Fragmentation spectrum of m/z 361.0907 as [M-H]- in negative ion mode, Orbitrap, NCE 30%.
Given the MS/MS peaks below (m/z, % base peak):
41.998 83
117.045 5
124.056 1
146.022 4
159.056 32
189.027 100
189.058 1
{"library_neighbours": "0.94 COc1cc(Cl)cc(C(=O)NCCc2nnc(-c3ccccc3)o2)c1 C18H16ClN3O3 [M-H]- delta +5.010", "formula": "C17H13F3N4O2", "rdbe": "12", "smiles": "O=C(NCCc1nnc(-c2ccccc2)o1)c1ccnc(C(F)(F)F)c1"}
